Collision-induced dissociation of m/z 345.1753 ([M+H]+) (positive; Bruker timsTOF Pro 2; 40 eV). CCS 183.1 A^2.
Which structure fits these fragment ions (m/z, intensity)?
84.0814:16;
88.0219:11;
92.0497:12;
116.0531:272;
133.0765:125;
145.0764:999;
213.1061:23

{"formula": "C18H24N4OS", "smiles": "Cc1ccc2ncc(CN3CCCC3C(=O)N3CCSCC3)n2c1"}
